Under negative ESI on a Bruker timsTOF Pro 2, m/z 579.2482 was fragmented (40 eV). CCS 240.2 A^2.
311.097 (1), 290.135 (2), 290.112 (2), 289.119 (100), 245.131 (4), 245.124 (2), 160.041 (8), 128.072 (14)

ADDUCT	[2M-H]-
FORMULA	C15H18N2O4
PRECURSOR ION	C30H35N4O8-
FRAGMENTS	289.119 C15H17N2O4-, 245.131 C14H17N2O2-, 160.041 C9H6NO2-, 128.072 C6H10NO2-
SMILES	O=C(NCC(=O)N1CCC(C(=O)O)CC1)c1ccccc1
